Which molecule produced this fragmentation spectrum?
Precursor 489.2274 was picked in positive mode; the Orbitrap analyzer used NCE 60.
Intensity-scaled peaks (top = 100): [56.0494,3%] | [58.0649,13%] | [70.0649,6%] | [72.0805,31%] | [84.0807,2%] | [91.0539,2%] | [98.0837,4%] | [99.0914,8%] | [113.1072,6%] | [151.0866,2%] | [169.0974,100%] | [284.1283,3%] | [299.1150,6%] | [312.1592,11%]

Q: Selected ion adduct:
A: [M+H]+
Q: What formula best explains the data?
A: C23H32N6O4S
Q: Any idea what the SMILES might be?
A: CCCc1nc(C)c2c(=O)nc(-c3cc(S(=O)(=O)N4CCN(CC)CC4)ccc3OCC)[nH]n12
